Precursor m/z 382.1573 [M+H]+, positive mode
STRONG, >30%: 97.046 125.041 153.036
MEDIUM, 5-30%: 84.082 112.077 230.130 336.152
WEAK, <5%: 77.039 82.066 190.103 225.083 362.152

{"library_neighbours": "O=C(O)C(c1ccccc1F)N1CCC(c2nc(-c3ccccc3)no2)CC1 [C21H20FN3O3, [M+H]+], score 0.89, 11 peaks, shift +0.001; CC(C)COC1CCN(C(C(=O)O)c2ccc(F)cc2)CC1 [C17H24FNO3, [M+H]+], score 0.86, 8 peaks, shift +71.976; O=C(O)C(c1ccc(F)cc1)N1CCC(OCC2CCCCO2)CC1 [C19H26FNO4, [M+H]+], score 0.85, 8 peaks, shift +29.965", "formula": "C21H20FN3O3", "rdbe": "13", "smiles": "O=C(O)C(c1ccc(F)cc1)N1CCC(c2nc(-c3ccccc3)no2)CC1", "instrument": "Bruker timsTOF Pro 2", "collision_energy": "40 eV", "ccs": "185.1"}
